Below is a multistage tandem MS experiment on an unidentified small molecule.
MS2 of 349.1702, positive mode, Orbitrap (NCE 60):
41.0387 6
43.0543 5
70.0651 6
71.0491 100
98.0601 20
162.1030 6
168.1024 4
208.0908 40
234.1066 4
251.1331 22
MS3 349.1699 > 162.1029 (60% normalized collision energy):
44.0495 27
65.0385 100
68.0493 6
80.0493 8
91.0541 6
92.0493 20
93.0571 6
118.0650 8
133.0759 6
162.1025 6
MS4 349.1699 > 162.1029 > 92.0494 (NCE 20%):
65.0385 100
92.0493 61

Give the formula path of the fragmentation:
C17H25N4O2S+ -(C8H13NO2S)-> C9H12N3+ -(C3H6N2)-> C6H6N+
adduct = [M+H]+
formula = C17H24N4O2S
smiles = CSc1nc(C2CC2)cc(N2CCN(C(=O)C3CCCO3)CC2)n1
name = 4-cyclopropyl-2-(methylsulfanyl)-6-[4-(oxolane-2-carbonyl)piperazin-1-yl]pyrimidine
